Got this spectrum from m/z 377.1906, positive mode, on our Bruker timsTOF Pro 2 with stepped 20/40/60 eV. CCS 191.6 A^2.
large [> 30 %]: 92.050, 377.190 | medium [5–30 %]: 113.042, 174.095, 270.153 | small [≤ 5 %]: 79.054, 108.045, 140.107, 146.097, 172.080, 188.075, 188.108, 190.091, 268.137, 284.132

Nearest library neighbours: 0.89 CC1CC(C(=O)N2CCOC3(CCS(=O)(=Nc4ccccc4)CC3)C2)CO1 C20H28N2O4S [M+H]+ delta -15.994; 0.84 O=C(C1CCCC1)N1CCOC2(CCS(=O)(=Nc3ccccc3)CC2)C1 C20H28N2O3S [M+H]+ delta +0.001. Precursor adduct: [M+H]+. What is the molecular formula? C20H28N2O3S. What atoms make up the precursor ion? C20H29N2O3S+. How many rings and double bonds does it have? 8. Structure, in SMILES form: C=C(C)CCC(=O)N1CCOC2(CCS(=O)(=Nc3ccccc3)CC2)C1. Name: 4-(4-methylpent-4-enoyl)-9-(phenylimino)-1-oxa-9lambda6-thia-4-azaspiro[5.5]undecan-9-one.
